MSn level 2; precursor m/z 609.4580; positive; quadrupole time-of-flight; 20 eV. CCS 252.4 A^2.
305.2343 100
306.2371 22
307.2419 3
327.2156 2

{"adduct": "[2M+H]+", "formula": "C17H28N4O", "precursor_ion": "C34H57N8O2+", "rdbe": "6"}
